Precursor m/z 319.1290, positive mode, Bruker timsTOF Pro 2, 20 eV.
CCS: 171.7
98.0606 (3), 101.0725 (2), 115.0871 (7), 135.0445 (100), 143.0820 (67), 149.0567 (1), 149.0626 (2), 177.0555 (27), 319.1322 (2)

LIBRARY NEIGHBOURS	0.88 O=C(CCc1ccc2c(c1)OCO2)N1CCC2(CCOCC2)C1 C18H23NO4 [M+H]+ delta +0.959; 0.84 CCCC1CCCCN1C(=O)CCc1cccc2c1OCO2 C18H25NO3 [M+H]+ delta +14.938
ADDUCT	[M+H]+
FORMULA	C16H18N2O5
SMILES	CCN(C(=O)CCc1ccc2c(c1)OCO2)C1CC(=O)NC1=O
